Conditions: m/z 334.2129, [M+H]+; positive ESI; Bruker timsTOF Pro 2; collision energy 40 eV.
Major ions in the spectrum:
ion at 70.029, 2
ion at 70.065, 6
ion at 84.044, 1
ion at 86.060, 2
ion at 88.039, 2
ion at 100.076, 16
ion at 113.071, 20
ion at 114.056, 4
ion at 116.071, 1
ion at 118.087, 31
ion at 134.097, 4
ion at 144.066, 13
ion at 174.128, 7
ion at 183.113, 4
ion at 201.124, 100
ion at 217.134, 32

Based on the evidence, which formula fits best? C18H27N3O3
Structure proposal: CC(CNC(=O)N1CCOCC1CO)N1CCc2ccccc2C1
